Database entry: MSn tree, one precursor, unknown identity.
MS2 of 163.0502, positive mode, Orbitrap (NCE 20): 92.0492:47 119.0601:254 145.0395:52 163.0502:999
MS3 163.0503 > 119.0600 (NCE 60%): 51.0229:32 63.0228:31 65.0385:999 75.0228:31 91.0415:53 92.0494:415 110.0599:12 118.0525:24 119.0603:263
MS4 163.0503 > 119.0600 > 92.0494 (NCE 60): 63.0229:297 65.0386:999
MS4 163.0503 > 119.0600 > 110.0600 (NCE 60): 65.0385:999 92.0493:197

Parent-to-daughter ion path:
C8H7N2O2+ -(CO2)-> C7H7N2+ -(CHN)-> C6H6N+
Adduct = [M+H]+
Formula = C8H6N2O2
Smiles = O=C(O)c1cccc2[nH]ncc12
Name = 1H-Indazole-4-carboxylic Acid
